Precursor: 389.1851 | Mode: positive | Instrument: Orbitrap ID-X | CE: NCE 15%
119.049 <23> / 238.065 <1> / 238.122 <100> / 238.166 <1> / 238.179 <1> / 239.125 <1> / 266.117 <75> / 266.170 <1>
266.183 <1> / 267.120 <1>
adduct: [M+H]+
neutral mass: 388.1787
formula: C24H24N2O3
precursor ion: C24H25N2O3+
fragments: 266.117 C17H16NO2+; 238.122 C16H16NO+; 119.049 C8H7O+
groups: amide, methoxy, benzene ring
smiles: COc1ccc(NC(=O)C(Cc2ccccc2)NC(=O)c2ccc(C)cc2)cc1
